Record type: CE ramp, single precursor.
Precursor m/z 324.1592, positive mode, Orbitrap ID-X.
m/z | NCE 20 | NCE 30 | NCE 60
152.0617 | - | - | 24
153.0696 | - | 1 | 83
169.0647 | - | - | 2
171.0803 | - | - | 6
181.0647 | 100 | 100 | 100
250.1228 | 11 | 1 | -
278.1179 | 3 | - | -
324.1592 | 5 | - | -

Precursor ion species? [M+H]+. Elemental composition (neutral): C20H21NO3. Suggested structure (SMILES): c1(-c2ccc(C(=O)N3CCCC3C(=O)OCC)cc2)ccccc1. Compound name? ethyl 1-([1,1'-biphenyl]-4-ylcarbonyl)-2-pyrrolidinecarboxylate.
